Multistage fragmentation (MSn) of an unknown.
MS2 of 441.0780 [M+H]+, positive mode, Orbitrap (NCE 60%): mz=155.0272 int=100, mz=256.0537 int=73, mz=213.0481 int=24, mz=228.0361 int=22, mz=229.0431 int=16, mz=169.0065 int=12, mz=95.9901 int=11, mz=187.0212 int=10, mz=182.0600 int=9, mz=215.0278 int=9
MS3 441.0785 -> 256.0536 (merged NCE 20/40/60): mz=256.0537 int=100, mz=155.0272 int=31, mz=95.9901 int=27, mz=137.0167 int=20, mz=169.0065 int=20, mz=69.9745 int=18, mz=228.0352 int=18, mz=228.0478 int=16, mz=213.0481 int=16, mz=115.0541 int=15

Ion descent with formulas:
C21H18ClN4O3S+ -(C8H8ClNO2)-> C13H10N3OS+
FORMULA	C21H17ClN4O3S
SMILES	c1c(Cl)ccc(OC)c1NC(=O)Cn1nc(-c2ccccc2)c2sc(C)nc2c1=O
